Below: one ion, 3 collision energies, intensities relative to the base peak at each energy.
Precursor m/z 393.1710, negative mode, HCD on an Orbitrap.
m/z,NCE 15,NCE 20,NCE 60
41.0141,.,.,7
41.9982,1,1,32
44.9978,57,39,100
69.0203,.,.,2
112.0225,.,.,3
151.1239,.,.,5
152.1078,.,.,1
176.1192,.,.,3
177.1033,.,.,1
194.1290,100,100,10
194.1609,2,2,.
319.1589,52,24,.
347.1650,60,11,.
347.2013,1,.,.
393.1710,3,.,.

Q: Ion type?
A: [M+HCOO]-
Q: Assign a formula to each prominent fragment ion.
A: 347.1650 C16H23N6OS-; 41.9982 CNO-
Q: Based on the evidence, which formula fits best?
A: C16H24N6OS
Q: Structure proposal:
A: Cc1csc(CCNC(=O)CC2(Cn3cnnn3)CCCCC2)n1
